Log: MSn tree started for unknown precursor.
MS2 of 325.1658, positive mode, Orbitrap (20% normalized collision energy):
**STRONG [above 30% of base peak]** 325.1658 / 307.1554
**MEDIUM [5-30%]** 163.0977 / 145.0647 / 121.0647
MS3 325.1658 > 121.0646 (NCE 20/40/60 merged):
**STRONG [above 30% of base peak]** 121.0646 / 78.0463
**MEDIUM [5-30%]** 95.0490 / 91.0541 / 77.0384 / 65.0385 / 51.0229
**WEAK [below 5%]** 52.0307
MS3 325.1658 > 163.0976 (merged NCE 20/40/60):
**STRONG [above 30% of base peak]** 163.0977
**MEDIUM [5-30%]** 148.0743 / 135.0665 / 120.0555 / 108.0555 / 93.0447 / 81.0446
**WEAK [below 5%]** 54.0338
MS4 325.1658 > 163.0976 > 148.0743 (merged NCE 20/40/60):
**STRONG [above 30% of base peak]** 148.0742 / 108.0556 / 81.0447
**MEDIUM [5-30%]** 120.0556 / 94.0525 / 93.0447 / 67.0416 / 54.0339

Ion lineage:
C18H21N4O2+ -(C10H12N4O)-> C8H9O+
C18H21N4O2+ -(C10H10O2)-> C8H11N4+ -(CH3)-> C7H8N4+
Question: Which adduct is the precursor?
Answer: [M+H]+
Question: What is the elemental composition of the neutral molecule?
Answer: C18H20N4O2
Question: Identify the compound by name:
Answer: N-{2-ETHYL-[1,2,4]TRIAZOLO[1,5-A]PYRIDIN-8-YL}-3-(4-METHOXYPHENYL)PROPANAMIDE
Question: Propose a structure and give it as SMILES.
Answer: CCc1nc2c(NC(=O)CCc3ccc(OC)cc3)cccn2n1
